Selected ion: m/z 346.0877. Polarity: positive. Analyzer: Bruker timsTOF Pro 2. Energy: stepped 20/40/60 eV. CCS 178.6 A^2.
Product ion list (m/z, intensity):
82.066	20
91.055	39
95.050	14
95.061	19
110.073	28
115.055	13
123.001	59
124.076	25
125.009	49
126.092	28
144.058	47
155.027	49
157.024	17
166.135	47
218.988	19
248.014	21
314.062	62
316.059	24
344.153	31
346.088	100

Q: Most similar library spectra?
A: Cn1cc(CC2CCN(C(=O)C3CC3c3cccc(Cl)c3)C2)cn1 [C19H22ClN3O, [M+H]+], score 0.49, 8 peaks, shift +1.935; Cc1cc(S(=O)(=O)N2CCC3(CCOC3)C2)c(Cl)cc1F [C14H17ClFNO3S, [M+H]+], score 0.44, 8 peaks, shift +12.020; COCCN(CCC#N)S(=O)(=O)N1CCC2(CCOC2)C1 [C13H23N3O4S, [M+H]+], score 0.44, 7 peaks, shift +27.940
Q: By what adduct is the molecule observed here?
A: [M+H]+
Q: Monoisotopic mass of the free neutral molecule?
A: 345.0802
Q: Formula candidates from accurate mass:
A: C15H20ClNO4S (+0.8 ppm), C14H20NO5PS (+1.3 ppm), C12H21ClFNO5S (-2.5 ppm), C11H18F2NO7P (+4.4 ppm), C15H21Cl2N3S (-8.4 ppm); 91 CHNOPSFCl formulas within 10 ppm
Q: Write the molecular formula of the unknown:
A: C15H20ClNO4S
Q: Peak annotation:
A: 314.062 C14H17ClNO3S+, 155.027 C8H8ClO+, 126.092 C7H12NO+, 123.001 C7H4Cl+, 91.055 C7H7+
Q: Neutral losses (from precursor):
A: CH4O (methanol) to 314.062
Q: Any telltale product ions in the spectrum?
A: 91.055 = benzyl/tropylium
Q: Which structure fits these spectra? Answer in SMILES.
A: COCc1cc(Cl)cc(S(=O)(=O)N2CCC3(CCOC3)C2)c1
